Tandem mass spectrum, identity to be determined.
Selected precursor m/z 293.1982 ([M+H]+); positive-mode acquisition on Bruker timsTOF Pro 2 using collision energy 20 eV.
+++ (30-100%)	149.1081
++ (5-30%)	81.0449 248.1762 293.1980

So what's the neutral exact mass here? 292.1899. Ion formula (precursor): C15H25N4O2+. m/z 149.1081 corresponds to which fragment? C9H13N2+. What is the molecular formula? C15H24N4O2. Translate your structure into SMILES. CC1OCCN(Cc2ccn(C3CCCC3)n2)C1C(N)=O.
